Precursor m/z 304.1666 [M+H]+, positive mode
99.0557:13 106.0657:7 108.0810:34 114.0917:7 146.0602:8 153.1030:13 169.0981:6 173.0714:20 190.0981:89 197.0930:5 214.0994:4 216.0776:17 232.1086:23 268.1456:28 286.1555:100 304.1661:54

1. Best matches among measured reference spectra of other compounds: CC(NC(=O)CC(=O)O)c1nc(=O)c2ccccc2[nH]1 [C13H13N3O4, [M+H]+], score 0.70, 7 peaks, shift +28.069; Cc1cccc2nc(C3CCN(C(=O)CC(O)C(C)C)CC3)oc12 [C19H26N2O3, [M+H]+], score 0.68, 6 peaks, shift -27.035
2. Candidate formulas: C8H23ClFN7O2 (+2.5 ppm), C16H21N3O3 (+3.4 ppm), C10H23F2N3O5 (-4.1 ppm), C11H22ClN7O (+6.2 ppm), C13H25N3O3S (-7.7 ppm); 22 CHNOPSFCl formulas within 10 ppm
3. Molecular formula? C16H21N3O3
4. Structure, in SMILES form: Cc1ccc(NC(=O)Cc2noc(CC(O)C(C)C)n2)cc1
5. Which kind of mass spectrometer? Bruker timsTOF Pro 2
6. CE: 20 eV
7. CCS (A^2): 178.1
